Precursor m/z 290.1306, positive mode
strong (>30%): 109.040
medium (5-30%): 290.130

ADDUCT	[M+H]+
NEUTRAL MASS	289.1227
CANDIDATE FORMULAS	C10H19F4N3S (-0.9 ppm), C15H16FN3O2 (+2.3 ppm), C8H21F2N5S2 (+9.3 ppm); 25 CHNOPSFCl formulas within 10 ppm
FORMULA	C15H16FN3O2
NAME	5-(4-fluorophenyl)-1-(1-methyl-1H-pyrazole-4-carbonyl)pyrrolidin-3-ol
SMILES	Cn1cc(C(=O)N2CC(O)CC2c2ccc(F)cc2)cn1
INSTRUMENT	Bruker timsTOF Pro 2
COLLISION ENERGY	stepped 20/40/60 eV
CCS	163.7
